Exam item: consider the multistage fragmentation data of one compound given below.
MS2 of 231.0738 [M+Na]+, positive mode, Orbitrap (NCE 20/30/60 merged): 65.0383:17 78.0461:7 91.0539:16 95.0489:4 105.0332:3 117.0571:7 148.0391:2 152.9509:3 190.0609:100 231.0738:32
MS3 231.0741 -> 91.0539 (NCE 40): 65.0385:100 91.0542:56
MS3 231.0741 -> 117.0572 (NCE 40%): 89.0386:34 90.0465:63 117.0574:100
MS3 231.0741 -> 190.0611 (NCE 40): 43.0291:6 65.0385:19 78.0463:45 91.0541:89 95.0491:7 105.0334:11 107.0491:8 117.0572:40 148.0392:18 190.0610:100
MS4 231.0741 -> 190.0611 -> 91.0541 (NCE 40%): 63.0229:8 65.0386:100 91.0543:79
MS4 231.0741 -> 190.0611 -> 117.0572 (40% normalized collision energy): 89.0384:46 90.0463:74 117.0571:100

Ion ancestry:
C10H12N2NaO3+ -(CHN2)-> C9H11NaO3+
Predicted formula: C10H12N2O3
Top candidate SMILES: CN(C)C(=O)Nc1cccc(C(=O)O)c1
